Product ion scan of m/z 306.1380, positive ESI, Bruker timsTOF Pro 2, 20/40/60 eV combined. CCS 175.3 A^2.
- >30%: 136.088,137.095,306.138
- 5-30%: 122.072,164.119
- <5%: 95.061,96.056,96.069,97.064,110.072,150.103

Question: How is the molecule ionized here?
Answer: [M+H]+
Question: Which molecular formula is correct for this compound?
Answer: C16H20ClN3O
Question: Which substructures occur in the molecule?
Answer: benzene ring; aryl chloride
Question: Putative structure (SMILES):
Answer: Cc1cc(Cl)ccc1OCCCc1nnc2n1CCCC2
